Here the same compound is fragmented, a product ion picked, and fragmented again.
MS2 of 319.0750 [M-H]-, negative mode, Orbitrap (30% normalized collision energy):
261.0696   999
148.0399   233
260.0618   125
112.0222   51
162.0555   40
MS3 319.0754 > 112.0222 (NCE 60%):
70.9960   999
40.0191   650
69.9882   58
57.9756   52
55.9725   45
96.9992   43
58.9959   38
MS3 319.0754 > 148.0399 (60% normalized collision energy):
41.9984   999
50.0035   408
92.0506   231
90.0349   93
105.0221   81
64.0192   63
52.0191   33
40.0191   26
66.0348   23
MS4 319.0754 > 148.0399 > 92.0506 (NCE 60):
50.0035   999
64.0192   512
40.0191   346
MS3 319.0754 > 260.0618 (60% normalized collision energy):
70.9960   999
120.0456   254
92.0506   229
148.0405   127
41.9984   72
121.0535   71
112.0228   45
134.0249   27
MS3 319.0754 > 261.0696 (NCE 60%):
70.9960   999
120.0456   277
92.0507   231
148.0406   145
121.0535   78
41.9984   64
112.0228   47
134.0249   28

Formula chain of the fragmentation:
C15H15N2O4S- -(C10H9NO4)-> C5H6NS-
C15H15N2O4S- -(C7H9NO2S)-> C8H6NO2- -(C2O2)-> C6H6N-
C15H15N2O4S- -(C2H3O2)-> C13H12N2O2S-
C15H15N2O4S- -(C2H2O2)-> C13H13N2O2S-
Q: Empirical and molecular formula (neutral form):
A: C15H16N2O4S
Q: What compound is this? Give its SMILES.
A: Cc1nc(C)c(C(=O)Nc2ccc(OCC(=O)O)cc2C)s1
